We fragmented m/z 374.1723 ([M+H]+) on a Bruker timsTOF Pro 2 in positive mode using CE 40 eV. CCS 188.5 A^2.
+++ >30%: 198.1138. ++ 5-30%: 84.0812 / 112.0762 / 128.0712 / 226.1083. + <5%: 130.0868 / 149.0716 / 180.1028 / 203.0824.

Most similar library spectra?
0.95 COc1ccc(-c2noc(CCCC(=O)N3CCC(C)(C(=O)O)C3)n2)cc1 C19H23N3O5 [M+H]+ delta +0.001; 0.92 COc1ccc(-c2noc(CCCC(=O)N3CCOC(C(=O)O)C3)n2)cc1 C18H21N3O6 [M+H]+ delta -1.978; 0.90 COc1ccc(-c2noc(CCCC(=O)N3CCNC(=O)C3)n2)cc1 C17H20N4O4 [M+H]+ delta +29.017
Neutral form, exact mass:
373.1638
Formulas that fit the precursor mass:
C13H29Cl2N5O3 (+0.7 ppm), C19H23N3O5 (+3.4 ppm), C22H28ClNS (+5.2 ppm); 71 CHNOPSFCl formulas within 10 ppm
Based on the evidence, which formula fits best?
C19H23N3O5
Which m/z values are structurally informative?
84.0812 = tetrahydropyridinium (piperidine type)
Write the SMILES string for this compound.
COc1ccc(-c2noc(CCCC(=O)N3CCCC(C(=O)O)C3)n2)cc1
